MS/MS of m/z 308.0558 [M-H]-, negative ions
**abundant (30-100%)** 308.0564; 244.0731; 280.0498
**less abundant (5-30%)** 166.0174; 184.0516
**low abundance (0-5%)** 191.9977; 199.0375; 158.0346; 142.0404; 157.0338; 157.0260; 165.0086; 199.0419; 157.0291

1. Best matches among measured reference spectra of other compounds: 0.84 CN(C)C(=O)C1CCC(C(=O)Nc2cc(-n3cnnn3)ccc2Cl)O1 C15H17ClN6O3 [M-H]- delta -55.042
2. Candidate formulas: C12H12ClN5O3 (+0.7 ppm), C8H10F3N7OS (+3.6 ppm), C6H12F4N5O3P (+5.5 ppm), C21H11NS (+6.0 ppm), C7H18ClFN3O5P (-8.4 ppm); 65 CHNOPSFCl formulas within 10 ppm
3. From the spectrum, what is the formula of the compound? C12H12ClN5O3
4. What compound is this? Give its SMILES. O=C(Nc1cc(-n2cnnn2)ccc1Cl)C1COCCO1
5. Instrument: Bruker timsTOF Pro 2
6. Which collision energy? 20 eV
7. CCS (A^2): 168.3
